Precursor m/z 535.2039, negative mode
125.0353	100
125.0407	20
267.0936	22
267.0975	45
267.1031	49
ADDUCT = [2M-H]-
NEUTRAL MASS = 268.1059
FORMULA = C12H16N2O5
SMILES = Cc1cc(C(=O)NCC2(C(=O)O)CCOCC2)on1
NAME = 4-{[(3-methyl-1,2-oxazol-5-yl)formamido]methyl}oxane-4-carboxylic acid
INSTRUMENT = Bruker timsTOF Pro 2
COLLISION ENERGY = 60 eV
CCS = 211.2
